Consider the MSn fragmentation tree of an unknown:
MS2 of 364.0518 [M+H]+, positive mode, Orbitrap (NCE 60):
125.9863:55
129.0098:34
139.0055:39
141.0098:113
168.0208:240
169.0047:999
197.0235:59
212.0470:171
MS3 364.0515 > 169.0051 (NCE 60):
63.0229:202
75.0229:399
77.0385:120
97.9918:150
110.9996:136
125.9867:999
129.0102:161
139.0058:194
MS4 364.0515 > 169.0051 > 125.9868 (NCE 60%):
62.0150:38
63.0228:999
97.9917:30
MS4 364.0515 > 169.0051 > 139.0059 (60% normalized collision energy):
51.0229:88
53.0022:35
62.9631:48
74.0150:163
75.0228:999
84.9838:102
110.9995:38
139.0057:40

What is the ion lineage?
C16H15ClN3O3S+ -(C8H9N3OS)-> C8H6ClO2+ -(C2H3O)-> C6H3ClO+
Formula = C16H14ClN3O3S
Smiles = COc1cc(Cl)ccc1C(=O)NCCn1cnc2ccsc2c1=O
